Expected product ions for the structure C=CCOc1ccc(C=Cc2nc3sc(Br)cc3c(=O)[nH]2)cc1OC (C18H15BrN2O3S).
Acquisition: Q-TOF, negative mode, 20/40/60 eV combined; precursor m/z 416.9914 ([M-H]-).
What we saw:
ions = [(78.919, 8), (144.045, 19), (225.011, 4), (253.007, 13), (267.023, 6), (268.033, 4), (281.000, 5), (304.939, 13), (332.937, 42), (334.923, 3), (346.950, 4), (359.916, 3), (360.930, 54), (374.943, 12), (375.951, 100), (401.964, 5), (416.991, 42)]
Collision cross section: 189.8
